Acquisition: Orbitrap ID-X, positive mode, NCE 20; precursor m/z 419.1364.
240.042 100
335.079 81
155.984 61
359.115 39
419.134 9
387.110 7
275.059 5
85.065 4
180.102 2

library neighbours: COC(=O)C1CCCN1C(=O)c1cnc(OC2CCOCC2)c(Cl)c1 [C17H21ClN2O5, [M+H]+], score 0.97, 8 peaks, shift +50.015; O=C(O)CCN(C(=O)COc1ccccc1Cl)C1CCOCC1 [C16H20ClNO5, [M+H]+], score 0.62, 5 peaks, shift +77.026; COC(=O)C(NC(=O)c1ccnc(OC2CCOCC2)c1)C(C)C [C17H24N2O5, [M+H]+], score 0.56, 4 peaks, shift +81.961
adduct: [M+H]+
candidate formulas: C12H24F5N2O6P (-0.2 ppm), C20H23N2O6P (-0.6 ppm), C21H23ClN2O5 (-1.0 ppm), C18H24ClFN2O6 (-3.8 ppm), C19H22ClF3N2O3 (+4.8 ppm); 106 CHNOPSFCl formulas within 5 ppm
formula: C21H23ClN2O5
smiles: COC(=O)C(Cc1ccccc1)NC(=O)c1cnc(OC2CCOCC2)c(Cl)c1
